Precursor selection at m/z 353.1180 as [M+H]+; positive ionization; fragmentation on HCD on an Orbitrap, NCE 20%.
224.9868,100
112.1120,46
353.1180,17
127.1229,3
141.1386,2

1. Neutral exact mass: 352.1109
2. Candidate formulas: C17H16N6OS (+0.3 ppm), C18H22Cl2N2O (-0.6 ppm), C8H20Cl2F2N8O (+0.6 ppm), C11H19Cl2FN8 (+3.8 ppm); 49 CHNOPSFCl formulas within 5 ppm
3. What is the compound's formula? C18H22Cl2N2O
4. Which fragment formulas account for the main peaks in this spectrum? 224.9868 C11H7Cl2O+; 112.1120 C7H14N+
5. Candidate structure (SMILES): C1CC(CNCc2ccc(-c3cc(Cl)ccc3Cl)o2)N(CC)C1
6. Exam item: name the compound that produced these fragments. 1-[5-(2,5-dichlorophenyl)furan-2-yl]-N-[(1-ethylpyrrolidin-2-yl)methyl]methanamine
